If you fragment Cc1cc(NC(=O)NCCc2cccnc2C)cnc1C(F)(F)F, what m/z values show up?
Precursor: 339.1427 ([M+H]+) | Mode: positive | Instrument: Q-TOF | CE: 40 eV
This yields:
107.073 32
120.081 100
137.108 16
157.058 54
163.087 86
177.064 15
183.037 30
203.043 37
270.043 6
313.085 8
